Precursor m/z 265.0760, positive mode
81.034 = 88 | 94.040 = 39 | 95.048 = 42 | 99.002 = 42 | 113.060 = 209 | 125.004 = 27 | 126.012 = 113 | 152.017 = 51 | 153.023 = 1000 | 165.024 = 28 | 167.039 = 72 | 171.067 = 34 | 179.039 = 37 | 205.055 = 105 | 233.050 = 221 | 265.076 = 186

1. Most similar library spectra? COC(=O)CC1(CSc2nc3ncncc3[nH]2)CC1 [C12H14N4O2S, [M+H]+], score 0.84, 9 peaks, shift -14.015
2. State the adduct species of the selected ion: [M+H]+
3. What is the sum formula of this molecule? C11H12N4O2S
4. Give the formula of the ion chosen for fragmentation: C11H13N4O2S+
5. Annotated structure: n1cncc2[nH]c(SC(C(=O)OC)C3CC3)nc12
6. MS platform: Bruker timsTOF Pro 2
7. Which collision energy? 20/40/60 eV combined
